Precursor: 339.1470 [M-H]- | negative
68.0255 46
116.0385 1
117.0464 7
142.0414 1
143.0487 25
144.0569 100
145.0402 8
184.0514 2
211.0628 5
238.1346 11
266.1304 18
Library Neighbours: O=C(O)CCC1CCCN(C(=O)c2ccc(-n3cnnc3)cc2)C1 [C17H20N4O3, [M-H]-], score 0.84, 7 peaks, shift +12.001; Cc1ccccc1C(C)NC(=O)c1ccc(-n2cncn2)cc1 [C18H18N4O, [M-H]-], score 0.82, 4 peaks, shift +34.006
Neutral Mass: 340.1535
Formula: C18H20N4O3
Groups: carboxylic acid, amide, benzene ring, pyrrolidine
Smiles: O=C(O)C1CC2CCCCC2N1C(=O)c1ccc(-n2cncn2)cc1
Instrument: Bruker timsTOF Pro 2
Collision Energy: 60 eV
Ccs: 186.0
